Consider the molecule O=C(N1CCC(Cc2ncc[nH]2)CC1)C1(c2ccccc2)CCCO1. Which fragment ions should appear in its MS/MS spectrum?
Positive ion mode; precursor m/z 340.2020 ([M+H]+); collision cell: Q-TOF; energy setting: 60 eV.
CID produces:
105.0339 Th, 100
77.0385 Th, 31
147.0808 Th, 13
149.1078 Th, 5
129.0698 Th, 2
Collision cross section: 177.2
